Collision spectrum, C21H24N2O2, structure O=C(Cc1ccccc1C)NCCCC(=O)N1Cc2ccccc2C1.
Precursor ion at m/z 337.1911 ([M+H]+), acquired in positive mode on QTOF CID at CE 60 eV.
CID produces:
69.034/2 (C4H5O+) | 77.039/12 (C6H5+) | 79.055/10 (C6H7+) |
86.060/56 (C4H8NO+) | 91.054/35 (C7H7+) | 93.070/9 (C7H9+) |
103.055/8 (C8H7+) | 105.070/62 (C8H9+) | 117.057/10 (C8H7N+) |
118.065/25 (C8H8N+) | 119.049/24 (C8H7O+) | 120.081/13 (C8H10N+) |
128.049/7 (C9H6N+) | 146.060/100 (C9H8NO+) | 188.108/22 (C12H14NO+)
